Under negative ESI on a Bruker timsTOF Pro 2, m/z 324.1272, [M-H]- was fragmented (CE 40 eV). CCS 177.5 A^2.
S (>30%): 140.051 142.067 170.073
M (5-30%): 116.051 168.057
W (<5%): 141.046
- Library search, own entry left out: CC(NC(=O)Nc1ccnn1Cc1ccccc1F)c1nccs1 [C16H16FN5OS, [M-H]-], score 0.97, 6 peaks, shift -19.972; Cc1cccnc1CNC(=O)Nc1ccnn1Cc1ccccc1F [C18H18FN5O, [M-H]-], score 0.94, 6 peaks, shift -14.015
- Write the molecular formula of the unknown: C17H16FN5O
- Identify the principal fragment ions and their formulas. 170.073 C10H8N3-; 168.057 C10H6N3-; 142.067 C10H8N-
- Assigned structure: O=C(NCc1cccnc1)Nc1ccnn1Cc1ccccc1F
